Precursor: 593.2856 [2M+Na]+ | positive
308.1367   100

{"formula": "C16H19N3O2", "rdbe": "9", "instrument": "Bruker timsTOF Pro 2", "collision_energy": "20 eV", "ccs": "238.0"}
